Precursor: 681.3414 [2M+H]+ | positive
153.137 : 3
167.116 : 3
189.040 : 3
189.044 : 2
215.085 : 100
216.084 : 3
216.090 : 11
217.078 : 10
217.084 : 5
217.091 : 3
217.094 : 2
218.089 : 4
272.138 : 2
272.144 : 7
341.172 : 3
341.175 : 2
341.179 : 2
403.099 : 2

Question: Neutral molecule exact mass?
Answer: 340.1681
Question: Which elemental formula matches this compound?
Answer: C14H24N6O2S
Question: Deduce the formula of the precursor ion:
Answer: C28H49N12O4S2+
Question: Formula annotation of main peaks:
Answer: 215.085 C9H15N2O2S+
Question: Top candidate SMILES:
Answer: Cc1nn(CC(C)C)c(C)c1S(=O)(=O)NC(C)Cn1cncn1
Question: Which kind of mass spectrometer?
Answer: Bruker timsTOF Pro 2
Question: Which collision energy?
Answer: 60 eV
Question: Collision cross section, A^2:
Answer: 259.2
